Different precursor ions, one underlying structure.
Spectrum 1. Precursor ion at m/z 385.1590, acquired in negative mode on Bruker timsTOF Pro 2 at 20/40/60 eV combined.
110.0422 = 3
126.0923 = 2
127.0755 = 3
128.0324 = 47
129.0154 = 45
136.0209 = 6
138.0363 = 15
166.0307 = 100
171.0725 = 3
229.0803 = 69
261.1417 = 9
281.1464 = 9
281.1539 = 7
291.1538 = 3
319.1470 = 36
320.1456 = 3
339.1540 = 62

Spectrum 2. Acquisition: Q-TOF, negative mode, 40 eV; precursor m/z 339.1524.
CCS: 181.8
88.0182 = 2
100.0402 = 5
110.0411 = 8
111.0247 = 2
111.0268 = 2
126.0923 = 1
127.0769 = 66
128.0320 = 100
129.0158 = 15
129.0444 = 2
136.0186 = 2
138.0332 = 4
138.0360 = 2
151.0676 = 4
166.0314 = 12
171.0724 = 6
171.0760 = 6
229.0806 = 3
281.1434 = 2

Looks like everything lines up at 340.1608 from 385.1590 as [M+HCOO]-, 340.1597 from 339.1524 as [M-H]- neutral.
Q: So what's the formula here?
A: C17H22F2N2O3
Q: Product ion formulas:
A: from the [M+HCOO]- precursor, 339.1540 C17H21F2N2O3-, 229.0803 C10H11F2N2O2-, 166.0307 C8H5FNO2-, 138.0363 C7H5FNO-, 129.0154 C6H3F2O-
Q: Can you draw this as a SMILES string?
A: O=C(COc1cc(F)ccc1F)NCCNC(=O)C1CCCCC1
